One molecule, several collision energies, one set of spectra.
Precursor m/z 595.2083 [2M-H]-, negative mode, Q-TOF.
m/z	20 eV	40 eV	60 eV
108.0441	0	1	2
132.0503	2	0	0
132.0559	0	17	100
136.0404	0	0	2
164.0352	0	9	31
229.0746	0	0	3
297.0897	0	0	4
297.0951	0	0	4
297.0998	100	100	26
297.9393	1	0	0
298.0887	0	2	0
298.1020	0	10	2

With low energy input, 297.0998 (C15H13N4O3-) is the prominent product ion; with high energy input, 132.0559 (C7H6N3-) is.
Peak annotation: 297.0998 C15H13N4O3-, 164.0352 C8H6NO3-, 132.0559 C7H6N3-. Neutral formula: C15H14N4O3. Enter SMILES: CC(NC(=O)c1ccoc1)C(=O)Nc1nc2ccccc2[nH]1. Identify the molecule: N-(1H-1,3-benzodiazol-2-yl)-2-[(furan-3-yl)formamido]propanamide.
